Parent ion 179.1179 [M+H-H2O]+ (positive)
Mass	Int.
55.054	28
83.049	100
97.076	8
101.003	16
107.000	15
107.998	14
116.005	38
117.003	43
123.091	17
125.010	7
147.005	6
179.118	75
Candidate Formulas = C10H16N2O2 (+0.1 ppm), C5H17ClN6 (+4.4 ppm)
Formula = C10H16N2O2
Fragments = 123.091 C7H11N2+; 97.076 C5H9N2+; 83.049 C5H7O+; 55.054 C4H7+
Rdbe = 4
Smiles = Cc1cc(C)n(C(C)C(C)C(=O)O)n1
Instrument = Orbitrap ID-X
Collision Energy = NCE 20
